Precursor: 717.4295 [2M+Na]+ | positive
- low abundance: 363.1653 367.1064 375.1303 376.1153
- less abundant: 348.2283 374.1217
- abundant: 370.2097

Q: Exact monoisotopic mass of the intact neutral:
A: 347.2209
Q: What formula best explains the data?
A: C19H29N3O3
Q: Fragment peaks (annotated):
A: 370.2097 C19H29N3NaO3+
Q: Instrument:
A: Bruker timsTOF Pro 2
Q: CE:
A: 20 eV
Q: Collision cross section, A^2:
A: 265.3
